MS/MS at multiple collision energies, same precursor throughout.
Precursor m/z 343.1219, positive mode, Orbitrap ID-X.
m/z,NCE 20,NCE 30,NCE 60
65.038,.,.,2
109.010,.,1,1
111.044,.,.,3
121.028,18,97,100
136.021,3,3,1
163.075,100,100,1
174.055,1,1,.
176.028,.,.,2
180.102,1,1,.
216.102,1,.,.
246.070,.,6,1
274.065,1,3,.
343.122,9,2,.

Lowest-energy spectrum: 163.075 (C10H11O2+) on top. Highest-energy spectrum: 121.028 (C7H5O2+) on top.
{"adduct": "[M+H]+", "formula": "C17H18N4O2S", "smiles": "CC(C)Oc1ccc(C(=O)NCc2cn(-c3ccsc3)nn2)cc1"}
